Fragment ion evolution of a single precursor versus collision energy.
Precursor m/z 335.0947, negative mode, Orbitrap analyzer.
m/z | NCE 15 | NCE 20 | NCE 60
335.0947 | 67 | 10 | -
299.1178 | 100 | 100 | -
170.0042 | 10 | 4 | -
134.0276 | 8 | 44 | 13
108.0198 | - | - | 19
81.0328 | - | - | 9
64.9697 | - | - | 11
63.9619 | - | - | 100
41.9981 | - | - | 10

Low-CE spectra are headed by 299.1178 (C12H19N4O3S-); high-CE spectra are headed by 63.9619 (O2S-).
{"adduct": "[M+Cl]-", "fragments": "299.1178 C12H19N4O3S-; 134.0276 C4H8NO2S-; 108.0198 C4H2N3O-; 64.9697 HO2S-; 63.9619 O2S-", "formula": "C12H20N4O3S", "smiles": "CC(C)(C)n1cc(NC(=O)N2CCS(=O)(=O)CC2)cn1"}
